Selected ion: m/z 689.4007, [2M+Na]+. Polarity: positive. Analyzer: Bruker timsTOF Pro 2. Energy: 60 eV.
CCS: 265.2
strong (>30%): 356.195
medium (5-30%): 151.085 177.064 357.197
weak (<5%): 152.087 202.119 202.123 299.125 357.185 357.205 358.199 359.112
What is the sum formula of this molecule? C18H27N3O3
Structure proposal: CC(C)COc1ccccc1CNC(=O)NCC(=O)N1CCCC1
